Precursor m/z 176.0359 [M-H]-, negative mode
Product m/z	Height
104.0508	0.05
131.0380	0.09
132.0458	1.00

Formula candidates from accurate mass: C6H8FNO4 (-3.2 ppm), C9H7NO3 (+3.3 ppm), C7H9F2NS (+4.5 ppm). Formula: C9H7NO3. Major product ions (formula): 132.0458 C8H6NO-, 131.0380 C8H5NO-, 104.0508 C7H6N-. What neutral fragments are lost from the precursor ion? CO2 (carbon dioxide) to 132.0458. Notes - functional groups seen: carboxylic acid; phenol; benzene ring; indole. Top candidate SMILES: O=C(O)c1c[nH]c2cc(O)ccc12. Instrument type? Orbitrap ID-X. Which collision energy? 30% (normalized).
